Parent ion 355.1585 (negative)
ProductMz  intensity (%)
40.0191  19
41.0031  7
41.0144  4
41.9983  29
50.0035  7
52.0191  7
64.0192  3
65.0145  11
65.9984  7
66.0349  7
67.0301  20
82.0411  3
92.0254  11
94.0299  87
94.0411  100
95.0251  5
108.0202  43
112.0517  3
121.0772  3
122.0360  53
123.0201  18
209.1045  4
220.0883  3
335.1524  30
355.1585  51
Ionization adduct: [M-H]-. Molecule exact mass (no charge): 356.1660. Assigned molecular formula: C16H22F2N4O3. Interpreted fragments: 122.0360 C5H4N3O-, 94.0411 C4H4N3-, 94.0299 C5H4NO-. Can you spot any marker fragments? 41.9983 = cyanate. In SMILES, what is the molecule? O=C(Nc1ccn(CC(=O)N2CCOCC2)n1)C1CCC(F)(F)CC1. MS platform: Orbitrap ID-X, MSn scans merged into one pseudo-MS2. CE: NCE 20/40/45/60 merged.
